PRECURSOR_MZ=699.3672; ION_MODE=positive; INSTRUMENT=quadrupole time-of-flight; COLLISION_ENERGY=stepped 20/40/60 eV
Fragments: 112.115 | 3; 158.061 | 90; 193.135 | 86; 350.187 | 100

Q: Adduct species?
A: [2M+H]+
Q: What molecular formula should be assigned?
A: C21H23N3O2
Q: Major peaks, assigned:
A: 350.187 C21H24N3O2+; 193.135 C11H17N2O+; 158.061 C10H8NO+
Q: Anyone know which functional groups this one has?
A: amide; methoxy; aniline nitrogen; benzene ring; indole; piperazine
Q: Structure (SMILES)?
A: COc1ccccc1N1CCN(C(=O)c2c(C)[nH]c3ccccc23)CC1
